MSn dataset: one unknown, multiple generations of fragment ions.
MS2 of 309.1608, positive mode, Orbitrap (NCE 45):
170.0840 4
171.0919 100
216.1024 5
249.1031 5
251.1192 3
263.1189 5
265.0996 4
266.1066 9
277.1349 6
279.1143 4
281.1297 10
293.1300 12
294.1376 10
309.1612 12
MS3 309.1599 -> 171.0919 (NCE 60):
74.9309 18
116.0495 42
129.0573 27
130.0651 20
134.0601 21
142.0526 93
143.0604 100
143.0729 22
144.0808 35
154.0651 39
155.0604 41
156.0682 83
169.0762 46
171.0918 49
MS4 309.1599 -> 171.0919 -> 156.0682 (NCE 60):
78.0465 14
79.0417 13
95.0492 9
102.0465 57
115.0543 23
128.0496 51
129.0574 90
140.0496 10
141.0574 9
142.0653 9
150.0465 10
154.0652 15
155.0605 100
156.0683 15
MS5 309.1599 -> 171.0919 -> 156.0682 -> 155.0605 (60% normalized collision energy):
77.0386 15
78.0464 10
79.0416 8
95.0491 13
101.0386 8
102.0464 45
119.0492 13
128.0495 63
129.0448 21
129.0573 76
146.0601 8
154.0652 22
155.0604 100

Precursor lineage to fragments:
C19H21N2O2+ -(C8H10O2)-> C11H11N2+ -(CH3)-> C10H8N2+ -(H)-> C10H7N2+
Fragmented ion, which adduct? [M+H]+
Deduce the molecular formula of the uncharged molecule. C19H20N2O2
Can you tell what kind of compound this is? Methoxybenzenes
Connectivity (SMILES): COc1ccc(C=C2CCCN=C2c2cccnc2)c(OC)c1
Identify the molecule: Gts-21
